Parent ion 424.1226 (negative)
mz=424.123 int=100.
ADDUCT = [M-H]-
CANDIDATE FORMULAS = C21H17F2N5O3 (-0.2 ppm), C20H25Cl2F4N (-0.3 ppm), C12H19F3N9O3P (-0.4 ppm), C12H27F3N5O2PS2 (+0.7 ppm), C21H20ClF4N3 (+4.0 ppm); 100 CHNOPSFCl formulas within 5 ppm
FORMULA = C21H17F2N5O3
INSTRUMENT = Orbitrap ID-X
COLLISION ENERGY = 20% (normalized)
